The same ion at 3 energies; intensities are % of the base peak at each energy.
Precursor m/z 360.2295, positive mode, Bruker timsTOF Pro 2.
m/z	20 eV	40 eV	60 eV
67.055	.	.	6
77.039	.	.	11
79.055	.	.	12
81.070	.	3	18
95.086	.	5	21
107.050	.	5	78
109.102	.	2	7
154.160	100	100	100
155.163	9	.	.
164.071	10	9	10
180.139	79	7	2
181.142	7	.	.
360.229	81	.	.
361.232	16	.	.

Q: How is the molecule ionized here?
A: [M+H]+
Q: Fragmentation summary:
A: 180.139 C11H18NO+; 164.071 C9H10NO2+; 154.160 C10H20N+; 107.050 C7H7O+; 95.086 C7H11+; 81.070 C6H9+; 79.055 C6H7+; 77.039 C6H5+
Q: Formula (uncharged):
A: C20H29N3O3
Q: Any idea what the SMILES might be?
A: NC(=O)COc1cccc(CNC(=O)N2CCC(C3CCCC3)CC2)c1
